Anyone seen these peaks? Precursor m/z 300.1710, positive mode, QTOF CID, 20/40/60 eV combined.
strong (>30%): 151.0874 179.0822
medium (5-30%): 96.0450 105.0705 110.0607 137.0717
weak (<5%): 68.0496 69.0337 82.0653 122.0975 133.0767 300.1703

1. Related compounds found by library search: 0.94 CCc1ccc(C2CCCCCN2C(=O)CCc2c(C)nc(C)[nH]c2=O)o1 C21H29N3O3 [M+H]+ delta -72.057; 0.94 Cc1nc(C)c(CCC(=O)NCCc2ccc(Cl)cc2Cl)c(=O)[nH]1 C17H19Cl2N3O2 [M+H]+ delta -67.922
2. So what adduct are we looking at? [M+H]+
3. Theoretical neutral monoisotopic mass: 299.1634
4. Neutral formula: C17H21N3O2
5. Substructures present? amide, benzene ring, pyrimidine
6. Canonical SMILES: Cc1nc(C)c(CCC(=O)NCCc2ccccc2)c(=O)[nH]1
